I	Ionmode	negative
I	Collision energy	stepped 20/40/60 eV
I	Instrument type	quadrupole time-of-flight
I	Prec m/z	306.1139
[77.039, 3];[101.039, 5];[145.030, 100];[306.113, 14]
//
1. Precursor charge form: [M-H]-
2. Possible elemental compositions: C10H19FN5O3P (+0.7 ppm), C19H17NO3 (+1.1 ppm), C14H18ClN5O (+3.9 ppm), C9H18ClF4N5 (+8.1 ppm); 37 CHNOPSFCl formulas within 10 ppm
3. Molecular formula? C19H17NO3
4. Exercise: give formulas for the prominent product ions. 145.030 C9H5O2-, 101.039 C8H5-
5. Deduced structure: CCc1cccc(C)c1NC(=O)c1cc(=O)c2ccccc2o1
